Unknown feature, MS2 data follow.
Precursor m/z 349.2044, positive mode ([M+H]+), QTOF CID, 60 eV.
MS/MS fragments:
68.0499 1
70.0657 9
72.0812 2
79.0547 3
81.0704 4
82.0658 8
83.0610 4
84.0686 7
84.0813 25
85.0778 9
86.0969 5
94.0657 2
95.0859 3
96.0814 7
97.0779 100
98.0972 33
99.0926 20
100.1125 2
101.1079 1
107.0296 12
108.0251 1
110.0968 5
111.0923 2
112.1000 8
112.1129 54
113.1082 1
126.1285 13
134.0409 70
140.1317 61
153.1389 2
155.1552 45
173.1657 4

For [M+H]+ the neutral molecule weighs 349.2044 - 1.0073 = 348.1971.
10 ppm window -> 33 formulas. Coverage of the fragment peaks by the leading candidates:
C18H25FN4O2 +2.8 ppm, 79%
C11H22F2N10O +7.2 ppm, 66%
C13H23F3N8 -7.6 ppm, 65%
C23H25FN2 -8.8 ppm, 78%
C16H24F4N4 +9.8 ppm, 65%
Candidates C18H25FN4O2 and C23H25FN2 share identical fragment coverage; final call C18H25FN4O2 (+2.8 ppm, RDBE 8).
Working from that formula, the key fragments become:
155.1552 C9H19N2+, loss of C9H7FN2O2
140.1317 C8H16N2+, loss of C10H10FN2O2
134.0409 C8H5FN+, loss of C10H21N3O2
112.1129 C7H14N+, loss of C11H12FN3O2
98.0972 C6H12N+, loss of C12H14FN3O2
97.0779 C5H9N2+, loss of C13H17FN2O2
84.0813 C5H10N+, loss of C13H16FN3O2
The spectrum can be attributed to N-[(5-cyano-2-fluorophenyl)methyl]-4-(2-hydroxy-2-methylpropyl)-2-methylpiperazine-1-carboxamide, C18H25FN4O2, C(N1CCN(C(=O)NCc2cc(C#N)ccc2F)C(C)C1)C(C)(C)O.
